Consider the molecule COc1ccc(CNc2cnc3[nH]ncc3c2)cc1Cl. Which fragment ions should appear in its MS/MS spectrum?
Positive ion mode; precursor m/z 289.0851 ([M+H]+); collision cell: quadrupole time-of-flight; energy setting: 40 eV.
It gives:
# major (>30%)
155.026,134.059
# moderate (5-30%)
107.048,105.034,77.039,147.067
# minor (<5%)
120.056,93.045,211.096
Collision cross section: 172.5
